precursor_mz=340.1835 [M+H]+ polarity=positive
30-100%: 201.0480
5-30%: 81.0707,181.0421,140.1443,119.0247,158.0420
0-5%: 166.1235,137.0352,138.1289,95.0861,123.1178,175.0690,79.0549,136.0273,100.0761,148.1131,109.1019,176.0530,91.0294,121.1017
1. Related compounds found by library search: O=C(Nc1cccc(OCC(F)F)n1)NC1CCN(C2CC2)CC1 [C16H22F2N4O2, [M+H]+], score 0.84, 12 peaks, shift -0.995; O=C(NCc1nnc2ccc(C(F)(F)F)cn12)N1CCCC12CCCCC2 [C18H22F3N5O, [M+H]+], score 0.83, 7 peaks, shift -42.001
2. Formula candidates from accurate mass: C10H23F2N9S (-0.9 ppm), C17H23F2N3O2 (+1.2 ppm), C13H30N3O3PS (+4.9 ppm), C12H23F6N3O (+5.0 ppm), C15H25N5O2S (+9.8 ppm); 32 CHNOPSFCl formulas within 10 ppm
3. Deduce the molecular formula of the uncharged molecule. C17H23F2N3O2
4. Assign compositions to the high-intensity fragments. 201.0480 C8H7F2N2O2+, 181.0421 C8H6FN2O2+, 158.0420 C7H6F2NO+, 140.1443 C9H18N+, 137.0352 C6H5N2O2+, 81.0707 C6H9+
5. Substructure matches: urea; pyridine; piperidine
6. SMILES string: CC1CCN(C(=O)Nc2cccc(OCC(F)F)n2)CC12CCC2
7. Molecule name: N-[6-(2,2-difluoroethoxy)pyridin-2-yl]-9-methyl-6-azaspiro[3.5]nonane-6-carboxamide
8. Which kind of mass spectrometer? Bruker timsTOF Pro 2
9. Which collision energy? 40 eV
10. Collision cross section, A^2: 182.7
